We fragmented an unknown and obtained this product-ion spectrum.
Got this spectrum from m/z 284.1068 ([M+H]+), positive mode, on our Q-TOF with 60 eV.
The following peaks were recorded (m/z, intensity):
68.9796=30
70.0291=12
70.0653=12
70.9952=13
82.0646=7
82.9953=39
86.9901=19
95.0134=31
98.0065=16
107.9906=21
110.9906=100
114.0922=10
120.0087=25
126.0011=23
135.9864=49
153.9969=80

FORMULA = C12H17N3O3S
SMILES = CN1CCOC(CNC(=O)c2cc(C(N)=O)cs2)C1
